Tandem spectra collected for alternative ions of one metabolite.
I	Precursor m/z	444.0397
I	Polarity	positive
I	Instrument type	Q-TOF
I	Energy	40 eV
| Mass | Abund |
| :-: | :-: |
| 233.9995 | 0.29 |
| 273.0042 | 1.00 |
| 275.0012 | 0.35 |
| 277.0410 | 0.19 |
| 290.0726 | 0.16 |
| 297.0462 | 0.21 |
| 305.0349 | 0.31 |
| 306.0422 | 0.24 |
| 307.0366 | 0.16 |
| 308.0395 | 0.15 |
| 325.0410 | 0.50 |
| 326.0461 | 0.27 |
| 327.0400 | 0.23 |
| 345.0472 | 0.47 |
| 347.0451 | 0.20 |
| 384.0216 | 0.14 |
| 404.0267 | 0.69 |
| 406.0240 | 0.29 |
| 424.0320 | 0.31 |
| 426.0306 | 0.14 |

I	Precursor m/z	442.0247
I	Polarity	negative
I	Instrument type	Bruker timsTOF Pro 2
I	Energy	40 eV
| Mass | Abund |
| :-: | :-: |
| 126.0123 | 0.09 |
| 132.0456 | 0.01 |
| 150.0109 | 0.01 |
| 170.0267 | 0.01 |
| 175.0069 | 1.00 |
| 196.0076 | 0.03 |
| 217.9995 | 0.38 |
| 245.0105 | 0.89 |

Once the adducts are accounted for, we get 443.0324 from 444.0397 as [M+H]+; 443.0320 from 442.0247 as [M-H]-.
Write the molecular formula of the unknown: C18H13ClF3N3O3S. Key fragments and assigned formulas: from the [M+H]+ precursor, 424.0320 C18H13ClF2N3O3S+; 404.0267 C18H12ClFN3O3S+; 384.0216 C18H11ClN3O3S+; 273.0042 C11H5ClF3N2O+. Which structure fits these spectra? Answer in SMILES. CS(=O)(=O)c1ccc(NC(=O)c2cnn(-c3ccc(Cl)cc3)c2C(F)(F)F)cc1.
